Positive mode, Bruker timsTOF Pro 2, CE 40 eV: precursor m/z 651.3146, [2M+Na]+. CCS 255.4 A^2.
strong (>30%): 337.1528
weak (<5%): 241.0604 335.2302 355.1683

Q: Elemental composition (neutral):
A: C18H22N2O3
Q: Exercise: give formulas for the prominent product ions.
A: 337.1528 C18H22N2NaO3+
Q: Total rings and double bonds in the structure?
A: 9
Q: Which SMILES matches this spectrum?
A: C1CCCC1C1CCN1C(=O)c1ccc2c(c1)C(=O)NCCO2
